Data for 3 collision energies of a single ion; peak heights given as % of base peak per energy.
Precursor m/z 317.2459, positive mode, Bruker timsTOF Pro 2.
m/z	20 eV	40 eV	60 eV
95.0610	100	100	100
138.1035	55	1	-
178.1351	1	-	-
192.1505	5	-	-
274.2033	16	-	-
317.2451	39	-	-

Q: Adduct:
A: [M+H]+
Q: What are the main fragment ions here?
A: 274.2033 C15H24N5+, 138.1035 C7H12N3+, 95.0610 C5H7N2+
Q: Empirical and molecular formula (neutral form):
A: C17H28N6
Q: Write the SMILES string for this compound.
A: CN(Cc1cnn(C)c1)CC1CCCN(C)C1c1ccnn1C
